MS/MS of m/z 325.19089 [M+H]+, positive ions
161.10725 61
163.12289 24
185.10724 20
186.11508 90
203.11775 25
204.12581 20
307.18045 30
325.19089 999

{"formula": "C20H24N2O2", "precursor_ion": "C20H25N2O2+", "fragments": "307.18045 C20H23N2O+; 186.11508 C12H14N2+; 161.10725 C10H13N2+", "neutral_losses": "H2O (water) to 307.18045", "groups": "amide; aniline nitrogen; benzene ring; pyrrolidine", "smiles": "Cc1cccc(OCC(=O)Nc2ccccc2N2CCCC2)c1C", "instrument": "Orbitrap ID-X", "collision_energy": "NCE 20"}
